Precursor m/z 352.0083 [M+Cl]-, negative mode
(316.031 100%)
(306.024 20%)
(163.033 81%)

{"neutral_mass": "317.0390", "candidate_formulas": "C15H12ClN3OS (-0.2 ppm), C7H7F4N5O5 (+1.8 ppm), C10H12ClF4N3S (+3.9 ppm), C9H16FNO6S2 (-4.4 ppm); 31 CHNOPSFCl formulas within 5 ppm", "formula": "C15H12ClN3OS", "fragments": "316.031 C15H11ClN3OS-; 163.033 C8H7N2S-", "smiles": "c12cccc(C)c1nc(NC(=O)Nc1ccc(Cl)cc1)s2", "instrument": "Orbitrap ID-X", "collision_energy": "15% (normalized)"}
